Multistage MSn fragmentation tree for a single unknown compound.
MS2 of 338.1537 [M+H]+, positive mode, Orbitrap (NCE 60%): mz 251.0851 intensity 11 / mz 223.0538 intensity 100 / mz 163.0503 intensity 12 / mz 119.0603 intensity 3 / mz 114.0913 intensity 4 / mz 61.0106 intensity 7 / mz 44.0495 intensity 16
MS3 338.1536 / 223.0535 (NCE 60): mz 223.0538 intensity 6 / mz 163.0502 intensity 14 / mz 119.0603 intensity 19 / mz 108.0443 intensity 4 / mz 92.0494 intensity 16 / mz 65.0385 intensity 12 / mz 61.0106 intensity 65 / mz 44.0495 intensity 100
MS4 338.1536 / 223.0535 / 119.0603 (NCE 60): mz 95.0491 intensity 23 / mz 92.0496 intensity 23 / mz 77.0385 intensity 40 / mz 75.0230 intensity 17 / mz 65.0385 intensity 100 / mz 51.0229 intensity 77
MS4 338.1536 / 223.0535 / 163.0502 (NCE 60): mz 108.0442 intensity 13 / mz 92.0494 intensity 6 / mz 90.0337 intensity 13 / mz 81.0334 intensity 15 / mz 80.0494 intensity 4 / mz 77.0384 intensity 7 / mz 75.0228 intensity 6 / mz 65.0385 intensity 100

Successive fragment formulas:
C16H24N3O3S+, minus C6H13NO gives C10H11N2O2S+, minus C2H4S gives C8H7N2O2+
Chemical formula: C16H23N3O3S. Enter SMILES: CCOC(=O)c1ccc(NC(=S)NCCN2CCOCC2)cc1.
